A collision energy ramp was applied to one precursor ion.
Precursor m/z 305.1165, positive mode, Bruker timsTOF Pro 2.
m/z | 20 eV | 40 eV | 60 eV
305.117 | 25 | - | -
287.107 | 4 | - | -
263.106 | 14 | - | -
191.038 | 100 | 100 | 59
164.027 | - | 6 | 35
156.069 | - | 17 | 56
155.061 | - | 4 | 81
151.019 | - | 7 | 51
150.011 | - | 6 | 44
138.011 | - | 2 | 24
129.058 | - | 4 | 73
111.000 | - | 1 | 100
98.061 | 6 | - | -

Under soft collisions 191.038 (C10H8ClN2+) leads; under hard collisions 111.000 (C6H4Cl+) leads.
1. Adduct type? [M+H]+
2. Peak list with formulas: 263.106 C13H16ClN4+, 191.038 C10H8ClN2+, 156.069 C10H8N2+, 155.061 C10H7N2+, 111.000 C6H4Cl+
3. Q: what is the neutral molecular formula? C15H17ClN4O
4. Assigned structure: O=C1CCN(Cc2ccn(-c3ccc(Cl)cc3)n2)CCN1
